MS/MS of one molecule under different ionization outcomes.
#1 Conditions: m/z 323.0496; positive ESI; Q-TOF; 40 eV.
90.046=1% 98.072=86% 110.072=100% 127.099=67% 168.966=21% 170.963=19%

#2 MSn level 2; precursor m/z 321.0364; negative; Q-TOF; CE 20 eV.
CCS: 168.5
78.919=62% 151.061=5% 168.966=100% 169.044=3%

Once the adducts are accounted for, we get 322.0423 from 323.0496 as [M+H]+; 322.0437 from 321.0364 as [M-H]-.
FORMULA: C13H15BrN4O
FRAGMENTS: from the [M-H]- precursor, 168.966 C7H6Br-; 78.919 Br-
SMILES: Cc1nnc(CNC(=O)Cc2cccc(Br)c2)n1C
